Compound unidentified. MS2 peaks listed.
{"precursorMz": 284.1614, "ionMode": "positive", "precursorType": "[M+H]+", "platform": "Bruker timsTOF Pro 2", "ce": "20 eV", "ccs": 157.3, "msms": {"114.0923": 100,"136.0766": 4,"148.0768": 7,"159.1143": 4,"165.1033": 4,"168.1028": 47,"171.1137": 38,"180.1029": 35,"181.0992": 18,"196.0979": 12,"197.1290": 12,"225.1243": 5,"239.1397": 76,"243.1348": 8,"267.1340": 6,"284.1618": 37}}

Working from [M+H]+: M = 284.1614 - 1.0073 = 283.1541 Da.
Filtering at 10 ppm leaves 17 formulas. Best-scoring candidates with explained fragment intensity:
C10H22FN3O5 -0.8 ppm, 58%
C13H21N3O4 +3.2 ppm, 100%
C11H18FN7O -5.5 ppm, 66%
C8H22ClN7O2 +6.3 ppm, 89%
C8H19F2N7O2 -9.6 ppm, 74%
Of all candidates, C13H21N3O4 explains the product ions best (+3.2 ppm, RDBE 5).
The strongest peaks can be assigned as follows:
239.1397 C12H19N2O3+, loss of formamide (or NH3 + CO) (CH3NO)
197.1290 C10H17N2O2+, loss of a serine residue (C3H5NO2)
196.0979 C10H14NO3+, loss of C3H8N2O
181.0992 C9H13N2O2+, loss of C4H9NO2
180.1029 C10H14NO2+, loss of C3H8N2O2
171.1137 C8H15N2O2+, loss of C5H7NO2
168.1028 C9H14NO2+, loss of C4H8N2O2
148.0768 C9H10NO+, loss of C4H12N2O3
114.0923 C6H12NO+, loss of C7H10N2O3
Pretty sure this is 1-(1-acetylazetidine-3-carbonyl)-2-(methoxymethyl)pyrrolidine-2-carboxamide, C13H21N3O4, SMILES COCC1(C(N)=O)CCCN1C(=O)C1CN(C(C)=O)C1.
Stereo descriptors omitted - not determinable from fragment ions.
